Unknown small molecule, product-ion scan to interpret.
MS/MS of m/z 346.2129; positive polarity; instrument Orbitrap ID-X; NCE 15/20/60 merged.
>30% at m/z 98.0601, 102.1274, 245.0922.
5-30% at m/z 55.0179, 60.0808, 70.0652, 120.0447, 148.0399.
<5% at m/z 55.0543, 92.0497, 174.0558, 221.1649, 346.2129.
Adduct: [M+H]+
Formula: C19H27N3O3
Smiles: CCCN(C(=O)c1ccccc1NC(=O)C1CCCC(=O)N1)C(C)C
